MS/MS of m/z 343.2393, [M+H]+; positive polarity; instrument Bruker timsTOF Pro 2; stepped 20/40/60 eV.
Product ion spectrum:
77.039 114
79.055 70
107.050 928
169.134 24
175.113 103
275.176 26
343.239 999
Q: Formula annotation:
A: C21H30N2O2
Q: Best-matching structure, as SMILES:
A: O=C1CCCN1C1CCN(Cc2ccccc2OC2CCCC2)CC1
